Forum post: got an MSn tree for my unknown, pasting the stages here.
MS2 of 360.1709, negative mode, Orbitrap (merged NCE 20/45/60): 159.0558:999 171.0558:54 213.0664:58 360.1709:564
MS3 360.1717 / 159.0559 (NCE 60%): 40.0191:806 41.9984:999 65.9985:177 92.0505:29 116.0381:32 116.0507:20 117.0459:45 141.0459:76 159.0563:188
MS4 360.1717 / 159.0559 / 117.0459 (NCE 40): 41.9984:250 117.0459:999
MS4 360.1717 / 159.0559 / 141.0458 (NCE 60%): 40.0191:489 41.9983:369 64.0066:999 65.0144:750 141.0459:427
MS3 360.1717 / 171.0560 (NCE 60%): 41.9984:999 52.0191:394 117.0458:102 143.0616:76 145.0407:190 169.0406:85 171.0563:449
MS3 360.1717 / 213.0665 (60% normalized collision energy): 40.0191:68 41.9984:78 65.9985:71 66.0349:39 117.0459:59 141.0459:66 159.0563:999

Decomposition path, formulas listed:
C22H22N3O2-, minus C13H15NO gives C9H7N2O-, minus C2H2O gives C7H5N2-
C22H22N3O2-, minus C13H15NO gives C9H7N2O-, minus H2O gives C9H5N2-
C22H22N3O2-, minus C12H15NO gives C10H7N2O-
C22H22N3O2-, minus C10H13N gives C12H9N2O2-
Determine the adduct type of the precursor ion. [M-H]-. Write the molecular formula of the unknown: C22H23N3O2. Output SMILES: c12ccccc1C(C)CN(C(=O)CCCc1nc3ccccc3c(=O)[nH]1)C2.
